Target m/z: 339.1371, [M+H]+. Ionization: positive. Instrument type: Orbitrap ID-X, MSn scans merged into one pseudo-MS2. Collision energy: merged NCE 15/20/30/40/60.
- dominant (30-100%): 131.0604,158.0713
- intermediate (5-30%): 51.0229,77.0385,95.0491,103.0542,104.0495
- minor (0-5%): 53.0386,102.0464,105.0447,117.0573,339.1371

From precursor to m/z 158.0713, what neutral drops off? C10H12ClN
Candidate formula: C19H19ClN4
Groups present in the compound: secondary amine; benzene ring; aryl chloride
Structure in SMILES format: Clc1cccc(C2(CNC(c3ccccc3)c3ncn[nH]3)CC2)c1
Give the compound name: {[1-(3-chlorophenyl)cyclopropyl]methyl}[phenyl(4H-1,2,4-triazol-3-yl)methyl]amine
